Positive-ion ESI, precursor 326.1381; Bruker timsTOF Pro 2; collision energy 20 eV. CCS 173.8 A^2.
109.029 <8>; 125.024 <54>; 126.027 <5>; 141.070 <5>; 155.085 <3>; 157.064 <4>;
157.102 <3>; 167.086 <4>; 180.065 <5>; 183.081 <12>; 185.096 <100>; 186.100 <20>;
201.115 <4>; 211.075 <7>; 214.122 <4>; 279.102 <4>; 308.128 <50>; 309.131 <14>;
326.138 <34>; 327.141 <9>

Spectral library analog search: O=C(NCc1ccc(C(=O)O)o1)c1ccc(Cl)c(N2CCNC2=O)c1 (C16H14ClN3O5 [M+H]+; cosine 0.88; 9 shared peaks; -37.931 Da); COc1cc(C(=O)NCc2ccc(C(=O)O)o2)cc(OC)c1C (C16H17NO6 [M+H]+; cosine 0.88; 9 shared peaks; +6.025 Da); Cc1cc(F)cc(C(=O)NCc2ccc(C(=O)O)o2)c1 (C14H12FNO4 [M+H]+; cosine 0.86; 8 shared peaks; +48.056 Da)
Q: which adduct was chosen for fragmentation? [M+H]+
Monoisotopic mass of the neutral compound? 325.1314
Formula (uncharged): C19H19NO4
What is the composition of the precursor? C19H20NO4+
Interpreted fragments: 308.128 C19H18NO3+; 185.096 C13H13O+; 183.081 C13H11O+; 125.024 C6H5O3+; 109.029 C6H5O2+
Observed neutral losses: H2O (water) to 308.128
Detected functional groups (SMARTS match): carboxylic acid; amide; benzene ring; furan
Structure, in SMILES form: O=C(O)c1ccc(CNC(=O)C2CC23CCCc2ccccc23)o1
